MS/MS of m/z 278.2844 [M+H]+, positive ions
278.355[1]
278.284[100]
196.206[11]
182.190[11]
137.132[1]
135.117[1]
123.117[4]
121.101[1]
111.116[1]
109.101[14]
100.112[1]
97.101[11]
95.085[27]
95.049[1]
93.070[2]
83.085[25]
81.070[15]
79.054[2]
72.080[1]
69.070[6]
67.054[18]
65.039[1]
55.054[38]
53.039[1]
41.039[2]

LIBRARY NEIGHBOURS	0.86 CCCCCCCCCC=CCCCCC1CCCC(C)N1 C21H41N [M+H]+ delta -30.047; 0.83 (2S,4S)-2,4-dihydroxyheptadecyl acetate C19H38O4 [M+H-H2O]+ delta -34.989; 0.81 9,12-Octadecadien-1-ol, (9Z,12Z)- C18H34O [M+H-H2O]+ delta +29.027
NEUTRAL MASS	277.2770
FORMULA	C19H35N
GROUPS	secondary amine; piperidine
NAME	Perhexiline
SMILES	C1CCC(C(CC2CCCCN2)C2CCCCC2)CC1
INSTRUMENT	Orbitrap ID-X, MSn scans merged into one pseudo-MS2
COLLISION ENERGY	merged NCE 20/40/45/60
